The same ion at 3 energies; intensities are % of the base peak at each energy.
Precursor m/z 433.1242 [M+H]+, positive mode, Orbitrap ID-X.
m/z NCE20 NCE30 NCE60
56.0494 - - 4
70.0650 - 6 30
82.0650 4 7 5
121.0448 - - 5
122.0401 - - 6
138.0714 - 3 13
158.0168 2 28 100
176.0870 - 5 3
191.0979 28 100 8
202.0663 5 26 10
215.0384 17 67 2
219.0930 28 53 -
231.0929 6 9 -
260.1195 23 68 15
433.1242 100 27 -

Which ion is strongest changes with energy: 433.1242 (C21H20ClF2N4O2+) at the low end, 158.0168 (C7H6ClFN+) at the high end.
Formula: C21H19ClF2N4O2
Smiles: C(C(=O)Nc1ccc(F)c(Cl)c1)N1CCC2(CC1)N=C(c1cccc(F)c1)C(=O)N2
